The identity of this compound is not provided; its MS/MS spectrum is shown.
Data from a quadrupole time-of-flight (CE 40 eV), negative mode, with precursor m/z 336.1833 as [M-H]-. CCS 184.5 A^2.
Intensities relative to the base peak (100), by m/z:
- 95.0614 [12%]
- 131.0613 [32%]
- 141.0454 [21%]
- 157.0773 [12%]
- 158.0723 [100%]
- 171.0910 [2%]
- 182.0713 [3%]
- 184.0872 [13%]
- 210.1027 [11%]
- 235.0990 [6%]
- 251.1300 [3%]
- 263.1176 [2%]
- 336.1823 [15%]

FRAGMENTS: 184.0872 C11H10N3-, 158.0723 C9H8N3-, 141.0454 C9H5N2-, 131.0613 C8H7N2-, 95.0614 C5H7N2-
FORMULA: C19H23N5O
RDBE: 11
NAME: N-[(2R,3S)-2-(1-ethyl-1H-pyrazol-4-yl)oxan-3-yl]-8-methylquinazolin-4-amine
SMILES: CCn1cc(C2OCCCC2Nc2ncnc3c(C)cccc23)cn1
